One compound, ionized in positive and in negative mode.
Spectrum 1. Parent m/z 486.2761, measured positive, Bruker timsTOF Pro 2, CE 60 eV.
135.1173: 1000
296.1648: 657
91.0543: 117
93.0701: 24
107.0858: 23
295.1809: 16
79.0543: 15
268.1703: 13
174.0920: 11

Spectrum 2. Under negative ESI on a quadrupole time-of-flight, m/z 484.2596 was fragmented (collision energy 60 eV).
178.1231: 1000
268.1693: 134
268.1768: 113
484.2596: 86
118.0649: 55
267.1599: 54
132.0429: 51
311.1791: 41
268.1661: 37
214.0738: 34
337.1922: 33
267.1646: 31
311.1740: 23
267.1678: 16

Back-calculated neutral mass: 485.2688 from 486.2761 as [M+H]+, 485.2669 from 484.2596 as [M-H]-.
{"formula": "C30H35N3O3", "fragments": "from the [M+H]+ precursor, 296.1648 C19H22NO2+; 135.1173 C10H15+; 91.0543 C7H7+", "name": "N-({4-[(1-benzyl-2-oxopyrrolidin-3-yl)carbamoyl]phenyl}methyl)adamantane-1-carboxamide", "smiles": "O=C(NC1CCN(Cc2ccccc2)C1=O)c1ccc(CNC(=O)C23CC4CC(CC(C4)C2)C3)cc1"}
